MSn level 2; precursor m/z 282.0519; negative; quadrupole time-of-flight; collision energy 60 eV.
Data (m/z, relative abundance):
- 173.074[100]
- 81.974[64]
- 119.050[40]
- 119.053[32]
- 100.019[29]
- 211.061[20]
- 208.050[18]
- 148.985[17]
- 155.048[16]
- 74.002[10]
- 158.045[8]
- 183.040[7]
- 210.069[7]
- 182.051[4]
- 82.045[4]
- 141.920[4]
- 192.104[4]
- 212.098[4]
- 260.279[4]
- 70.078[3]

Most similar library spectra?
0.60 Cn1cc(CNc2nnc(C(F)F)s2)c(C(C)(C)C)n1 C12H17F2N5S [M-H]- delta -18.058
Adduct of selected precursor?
[M-H]-
Possible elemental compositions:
C12H11F2N3OS (+0.3 ppm), C7H14FN5O2S2 (+6.6 ppm), C12H6FN7O (-9.2 ppm); 36 CHNOPSFCl formulas within 10 ppm
Formula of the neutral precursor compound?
C12H11F2N3OS
Peak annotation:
119.050 C8H7O-, 100.019 C7H2N-
Unsaturation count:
8
Deduced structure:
FC(F)c1nnc(NCc2ccc3c(c2)CCO3)s1
